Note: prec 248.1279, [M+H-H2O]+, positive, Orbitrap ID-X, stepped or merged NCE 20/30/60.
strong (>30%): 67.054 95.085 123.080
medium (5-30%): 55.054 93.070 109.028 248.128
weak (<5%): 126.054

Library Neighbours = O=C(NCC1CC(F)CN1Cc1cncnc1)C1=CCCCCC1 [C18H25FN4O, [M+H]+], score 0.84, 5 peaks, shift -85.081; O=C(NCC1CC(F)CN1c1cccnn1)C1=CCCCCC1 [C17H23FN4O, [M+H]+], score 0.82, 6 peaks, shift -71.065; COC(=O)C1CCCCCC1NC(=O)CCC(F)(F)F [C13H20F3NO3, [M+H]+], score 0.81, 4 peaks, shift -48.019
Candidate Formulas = C12H21F2NOS (0.0 ppm), C14H19NO4 (-0.8 ppm), C8H20N5O3P (+3.1 ppm); 7 CHNOPSFCl formulas within 5 ppm
Formula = C14H19NO4
Fragments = 123.080 C8H11O+; 95.085 C7H11+; 67.054 C5H7+
Smiles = Cc1occc1C(=O)NC1CCCCCC1C(=O)O
